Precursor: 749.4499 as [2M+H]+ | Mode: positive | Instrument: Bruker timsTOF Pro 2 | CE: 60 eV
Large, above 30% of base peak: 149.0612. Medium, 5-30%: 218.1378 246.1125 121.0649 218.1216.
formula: C21H30N2O4
fragments: 246.1125 C14H16NO3+, 149.0612 C9H9O2+, 121.0649 C8H9O+
smiles: CCOc1ccccc1C(=O)N1CCCC1C(=O)N1CCCC(OC)CC1
name: 1-[1-(2-ethoxybenzoyl)pyrrolidine-2-carbonyl]-4-methoxyazepane
